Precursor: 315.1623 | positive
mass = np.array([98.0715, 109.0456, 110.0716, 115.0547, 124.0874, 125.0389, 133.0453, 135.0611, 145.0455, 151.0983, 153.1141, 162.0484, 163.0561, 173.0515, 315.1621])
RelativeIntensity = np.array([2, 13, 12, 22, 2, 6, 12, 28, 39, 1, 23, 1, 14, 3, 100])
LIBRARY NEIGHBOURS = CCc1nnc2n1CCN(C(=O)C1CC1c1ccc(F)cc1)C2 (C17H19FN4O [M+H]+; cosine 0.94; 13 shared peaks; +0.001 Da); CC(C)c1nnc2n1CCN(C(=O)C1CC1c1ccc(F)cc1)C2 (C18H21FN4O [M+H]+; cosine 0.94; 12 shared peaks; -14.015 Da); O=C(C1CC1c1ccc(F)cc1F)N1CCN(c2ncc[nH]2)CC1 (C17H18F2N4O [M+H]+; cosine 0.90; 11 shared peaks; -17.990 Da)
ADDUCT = [M+H]+
NEUTRAL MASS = 314.1543
FORMULA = C17H19FN4O
FRAGMENTS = 163.0561 C10H8FO+, 145.0455 C10H6F+, 135.0611 C9H8F+, 115.0547 C9H7+, 109.0456 C7H6F+
GROUPS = amide; benzene ring; aryl fluoride
SMILES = CCc1nnc2n1CCN(C(=O)C1CC1c1cccc(F)c1)C2
INSTRUMENT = Bruker timsTOF Pro 2
COLLISION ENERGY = 20/40/60 eV combined
CCS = 177.2
